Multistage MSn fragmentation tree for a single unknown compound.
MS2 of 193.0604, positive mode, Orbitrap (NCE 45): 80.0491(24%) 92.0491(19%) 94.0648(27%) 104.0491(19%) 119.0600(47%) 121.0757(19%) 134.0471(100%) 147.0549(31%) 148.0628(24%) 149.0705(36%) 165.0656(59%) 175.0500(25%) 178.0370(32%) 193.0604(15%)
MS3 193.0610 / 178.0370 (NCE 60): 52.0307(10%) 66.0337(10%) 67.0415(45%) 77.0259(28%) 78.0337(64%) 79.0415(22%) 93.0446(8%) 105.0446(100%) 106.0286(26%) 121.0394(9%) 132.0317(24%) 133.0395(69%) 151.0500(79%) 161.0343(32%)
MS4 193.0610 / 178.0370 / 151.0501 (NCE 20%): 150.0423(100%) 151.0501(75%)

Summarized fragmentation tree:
C9H9N2O3+, minus CH3 gives C8H6N2O3+
ADDUCT	[M+H]+
FORMULA	C9H8N2O3
SMILES	Cn1ncc2c(O)cc(C(=O)O)cc21
